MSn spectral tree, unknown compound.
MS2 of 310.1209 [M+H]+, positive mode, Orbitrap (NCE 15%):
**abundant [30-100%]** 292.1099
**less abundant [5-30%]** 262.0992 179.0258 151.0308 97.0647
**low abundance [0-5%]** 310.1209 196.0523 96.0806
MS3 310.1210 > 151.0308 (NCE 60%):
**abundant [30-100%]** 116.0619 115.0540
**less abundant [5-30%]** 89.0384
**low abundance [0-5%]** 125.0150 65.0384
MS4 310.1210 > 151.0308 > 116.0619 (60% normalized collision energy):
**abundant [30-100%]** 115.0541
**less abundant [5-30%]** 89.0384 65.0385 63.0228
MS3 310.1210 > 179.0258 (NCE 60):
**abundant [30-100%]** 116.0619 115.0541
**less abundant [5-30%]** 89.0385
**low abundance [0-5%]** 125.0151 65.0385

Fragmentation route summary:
C16H21ClNO3+ -(C7H13NO3)-> C9H8Cl+ -(Cl)-> C9H8+
C16H21ClNO3+ -(C6H13NO2)-> C10H8ClO+
1. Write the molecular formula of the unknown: C16H20ClNO3
2. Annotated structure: O=C(NCC1(O)CCOCC1)C1(c2ccc(Cl)cc2)CC1
